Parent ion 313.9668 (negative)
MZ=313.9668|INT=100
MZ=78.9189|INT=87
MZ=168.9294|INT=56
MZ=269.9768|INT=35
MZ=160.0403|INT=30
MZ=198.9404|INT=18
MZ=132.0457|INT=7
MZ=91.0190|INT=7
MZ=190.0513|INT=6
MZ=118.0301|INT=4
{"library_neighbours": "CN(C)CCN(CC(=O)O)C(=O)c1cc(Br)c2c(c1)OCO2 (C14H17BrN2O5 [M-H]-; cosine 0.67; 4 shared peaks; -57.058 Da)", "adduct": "[M-H]-", "neutral_mass": "314.9742", "formula": "C11H10BrNO5", "smiles": "CC(NC(=O)c1cc(Br)c2c(c1)OCO2)C(=O)O", "instrument": "Bruker timsTOF Pro 2", "collision_energy": "20/40/60 eV combined", "ccs": "166.6"}
